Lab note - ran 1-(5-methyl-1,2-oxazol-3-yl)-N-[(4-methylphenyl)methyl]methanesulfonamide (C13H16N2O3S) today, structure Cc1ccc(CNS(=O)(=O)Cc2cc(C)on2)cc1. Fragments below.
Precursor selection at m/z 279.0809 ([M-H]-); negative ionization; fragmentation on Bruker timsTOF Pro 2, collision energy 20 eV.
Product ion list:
strong (>30%): 105.071 173.108 184.044 215.119 279.081
medium (5-30%): 81.035 82.030 94.030
weak (<5%): 63.962 96.045 98.061 133.077 145.076 183.038 200.096
Collision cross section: 168.1
